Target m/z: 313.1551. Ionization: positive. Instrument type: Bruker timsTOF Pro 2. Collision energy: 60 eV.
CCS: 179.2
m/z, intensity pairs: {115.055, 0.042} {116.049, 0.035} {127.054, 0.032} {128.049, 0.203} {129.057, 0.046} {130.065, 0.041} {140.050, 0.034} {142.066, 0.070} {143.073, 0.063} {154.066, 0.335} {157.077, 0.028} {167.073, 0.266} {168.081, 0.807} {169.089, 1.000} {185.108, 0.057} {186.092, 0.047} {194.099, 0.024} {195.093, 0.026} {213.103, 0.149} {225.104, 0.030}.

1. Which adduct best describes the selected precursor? [M+H]+
2. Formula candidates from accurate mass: C10H22ClFN6O2 (+0.5 ppm), C18H20N2O3 (+1.4 ppm), C12H21N6O2P (+4.7 ppm), C16H17FN6 (-6.6 ppm); 37 CHNOPSFCl formulas within 10 ppm
3. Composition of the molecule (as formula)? C18H20N2O3
4. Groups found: amide, alcohol, benzene ring, pyridine
5. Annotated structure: O=C(NCC1(O)CCOC1)c1cc(C2CC2)nc2ccccc12
